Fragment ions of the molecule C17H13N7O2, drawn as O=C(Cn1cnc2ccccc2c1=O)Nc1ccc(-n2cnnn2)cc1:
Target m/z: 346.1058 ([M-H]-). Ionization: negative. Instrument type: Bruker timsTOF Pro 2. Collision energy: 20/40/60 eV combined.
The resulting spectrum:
strong (>30%): 318.100 158.036 145.041
medium (5-30%): 346.105 291.089 172.052 159.057 132.056
